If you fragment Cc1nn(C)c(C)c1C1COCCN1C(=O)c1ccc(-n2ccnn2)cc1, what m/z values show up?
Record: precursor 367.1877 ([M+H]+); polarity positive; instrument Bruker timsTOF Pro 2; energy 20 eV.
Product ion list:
# high [above 30% of base peak]
367.189 / 339.183 / 144.045
# mid [5-30%]
257.104 / 187.087 / 172.051 / 153.103
# low [below 5%]
229.098 / 111.092
CCS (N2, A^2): 193.8
